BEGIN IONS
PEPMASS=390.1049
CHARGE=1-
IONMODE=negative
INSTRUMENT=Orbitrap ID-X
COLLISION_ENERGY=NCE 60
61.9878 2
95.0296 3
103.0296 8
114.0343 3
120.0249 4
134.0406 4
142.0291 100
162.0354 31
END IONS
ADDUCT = [M-H]-
FORMULA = C22H15F2N3O2
SMILES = O=C(NC(c1cccc(F)c1)c1ccccn1)c1cc(=O)[nH]c2ccc(F)cc12
